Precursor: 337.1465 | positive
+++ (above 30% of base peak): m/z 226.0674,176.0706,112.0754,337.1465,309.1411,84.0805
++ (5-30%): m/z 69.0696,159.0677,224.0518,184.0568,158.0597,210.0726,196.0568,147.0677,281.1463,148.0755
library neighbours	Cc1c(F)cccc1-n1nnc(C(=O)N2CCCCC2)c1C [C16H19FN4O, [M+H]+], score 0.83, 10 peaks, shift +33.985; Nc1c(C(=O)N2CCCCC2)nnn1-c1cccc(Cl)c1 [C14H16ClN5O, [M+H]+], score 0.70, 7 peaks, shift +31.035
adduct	[M+H]+
formula	C16H18F2N4O2
fragments	112.0754 C6H10NO+, 84.0805 C5H10N+, 69.0696 C5H9+
smiles	Cc1c(C(=O)N2CCCCC2)nnn1-c1ccc(OC(F)F)cc1
instrument	Orbitrap ID-X
collision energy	NCE 15/20/30/60 merged
